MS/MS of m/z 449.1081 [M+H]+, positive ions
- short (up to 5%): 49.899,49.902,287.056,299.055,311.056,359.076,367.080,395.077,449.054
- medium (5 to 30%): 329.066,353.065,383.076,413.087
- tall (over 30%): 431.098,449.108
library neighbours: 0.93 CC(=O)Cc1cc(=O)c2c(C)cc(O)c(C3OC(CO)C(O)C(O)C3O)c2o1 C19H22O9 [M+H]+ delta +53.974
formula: C21H20O11
neutral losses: H2O (water) to 431.098; H4O2 (two waters) to 413.087
class: Phenylpropanoids and polyketides > Flavonoids > Flavonoid glycosides
np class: Shikimates and Phenylpropanoids / Flavonoids
smiles: O=c1cc(-c2ccc(O)c(O)c2)oc2c(C3OC(CO)C(O)C(O)C3O)c(O)cc(O)c12
name: Orientin
reported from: Passiflora incarnata, Vitex polygama, among others
instrument: Orbitrap ID-X
collision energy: NCE 20
